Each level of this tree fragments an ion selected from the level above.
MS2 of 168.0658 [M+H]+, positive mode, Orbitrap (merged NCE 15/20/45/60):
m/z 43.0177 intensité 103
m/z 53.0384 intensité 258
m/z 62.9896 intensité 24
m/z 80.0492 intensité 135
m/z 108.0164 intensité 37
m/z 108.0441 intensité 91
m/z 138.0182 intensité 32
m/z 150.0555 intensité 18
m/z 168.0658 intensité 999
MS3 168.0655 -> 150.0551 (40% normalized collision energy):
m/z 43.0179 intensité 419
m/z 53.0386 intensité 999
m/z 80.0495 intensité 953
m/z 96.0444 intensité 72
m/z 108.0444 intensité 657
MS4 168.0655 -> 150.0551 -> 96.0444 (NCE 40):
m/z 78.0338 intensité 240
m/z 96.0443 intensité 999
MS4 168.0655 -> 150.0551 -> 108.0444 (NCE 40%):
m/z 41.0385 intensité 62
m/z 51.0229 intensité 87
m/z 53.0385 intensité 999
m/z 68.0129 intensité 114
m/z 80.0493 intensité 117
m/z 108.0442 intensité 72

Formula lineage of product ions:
C8H10NO3+ -(H2O)-> C8H8NO2+ -(C3H2O)-> C5H6NO+
C8H10NO3+ -(H2O)-> C8H8NO2+ -(C2H2O)-> C6H6NO+
So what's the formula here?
C8H9NO3
Structure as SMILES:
Cc1oc(C2CC2)nc1C(=O)O
